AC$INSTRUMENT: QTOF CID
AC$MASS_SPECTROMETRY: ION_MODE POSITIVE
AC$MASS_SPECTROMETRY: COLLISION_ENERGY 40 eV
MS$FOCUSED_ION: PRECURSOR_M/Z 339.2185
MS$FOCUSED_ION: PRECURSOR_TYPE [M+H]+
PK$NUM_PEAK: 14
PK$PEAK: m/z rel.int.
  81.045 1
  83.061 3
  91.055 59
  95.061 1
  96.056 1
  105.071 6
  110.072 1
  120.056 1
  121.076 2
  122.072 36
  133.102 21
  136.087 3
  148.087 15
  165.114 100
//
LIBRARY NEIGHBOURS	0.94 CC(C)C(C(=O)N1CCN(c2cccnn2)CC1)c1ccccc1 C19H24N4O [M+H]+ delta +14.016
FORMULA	C20H26N4O
FRAGMENTS	165.114 C8H13N4+, 148.087 C8H10N3+, 133.102 C10H13+, 122.072 C6H8N3+, 91.055 C7H7+
DIAGNOSTIC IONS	91.055 = benzyl/tropylium
SMILES	CC(C)C(CC(=O)N1CCN(c2cccnn2)CC1)c1ccccc1
NAME	4-methyl-3-phenyl-1-[4-(pyridazin-3-yl)piperazin-1-yl]pentan-1-one
